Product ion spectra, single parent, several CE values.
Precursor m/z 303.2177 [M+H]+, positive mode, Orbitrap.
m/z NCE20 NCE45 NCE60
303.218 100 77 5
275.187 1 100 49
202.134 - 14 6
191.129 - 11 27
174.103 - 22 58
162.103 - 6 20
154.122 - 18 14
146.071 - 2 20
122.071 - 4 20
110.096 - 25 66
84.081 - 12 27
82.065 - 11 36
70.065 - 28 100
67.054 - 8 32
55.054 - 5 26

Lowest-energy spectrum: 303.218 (C17H27N4O+) on top. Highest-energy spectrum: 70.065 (C4H8N+) on top.
Peak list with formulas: 275.187 C15H23N4O+, 202.134 C12H16N3+, 191.129 C10H15N4+, 174.103 C10H12N3+, 162.103 C9H12N3+, 154.122 C9H16NO+, 146.071 C8H8N3+, 122.071 C6H8N3+. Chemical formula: C17H26N4O. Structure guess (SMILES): C1CC(N2CCC(Nc3cc(C4CCC4)ncn3)C2)CCO1. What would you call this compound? 6-cyclobutyl-N-[1-(oxan-4-yl)pyrrolidin-3-yl]pyrimidin-4-amine.
